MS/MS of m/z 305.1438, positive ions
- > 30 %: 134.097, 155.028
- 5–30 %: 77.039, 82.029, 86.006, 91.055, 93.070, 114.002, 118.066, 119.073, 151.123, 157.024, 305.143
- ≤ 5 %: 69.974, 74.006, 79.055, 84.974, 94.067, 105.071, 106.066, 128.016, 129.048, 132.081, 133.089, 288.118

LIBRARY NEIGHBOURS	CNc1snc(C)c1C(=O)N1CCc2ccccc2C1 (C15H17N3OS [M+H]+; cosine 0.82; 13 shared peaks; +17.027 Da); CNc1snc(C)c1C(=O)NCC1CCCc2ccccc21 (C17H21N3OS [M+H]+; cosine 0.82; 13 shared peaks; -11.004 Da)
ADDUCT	[M+H]+
FORMULA	C15H20N4OS
FRAGMENTS	155.028 C6H7N2OS+; 134.097 C9H12N+; 91.055 C7H7+
DIAGNOSTIC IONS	91.055 = benzyl/tropylium, 77.039 = phenyl
SMILES	CNc1snc(C)c1C(=O)NCc1cccc(N(C)C)c1
INSTRUMENT	Bruker timsTOF Pro 2
COLLISION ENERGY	stepped 20/40/60 eV
CCS	178.9
